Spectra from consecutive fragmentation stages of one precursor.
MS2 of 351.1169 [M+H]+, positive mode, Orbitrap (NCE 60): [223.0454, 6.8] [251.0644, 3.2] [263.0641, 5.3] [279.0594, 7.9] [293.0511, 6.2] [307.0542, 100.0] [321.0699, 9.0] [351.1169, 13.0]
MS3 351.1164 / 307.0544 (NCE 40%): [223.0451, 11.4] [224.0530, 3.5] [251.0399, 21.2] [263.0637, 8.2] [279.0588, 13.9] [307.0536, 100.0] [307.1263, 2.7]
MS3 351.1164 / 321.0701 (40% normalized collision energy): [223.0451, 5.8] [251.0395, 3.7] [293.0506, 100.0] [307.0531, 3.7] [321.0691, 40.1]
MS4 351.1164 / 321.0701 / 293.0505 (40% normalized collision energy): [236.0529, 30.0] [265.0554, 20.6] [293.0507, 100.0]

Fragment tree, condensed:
C20H19N2O2S+, minus C3H8 gives C17H11N2O2S+
C20H19N2O2S+, minus C2H6 gives C18H13N2O2S+, minus CH2N gives C17H11NO2S+
Formula: C20H18N2O2S
Class: Coumarins and derivatives
Name: Coumarin 6
Smiles: c1ccc2nc(-c3cc4ccc(N(CC)CC)cc4oc3=O)sc2c1
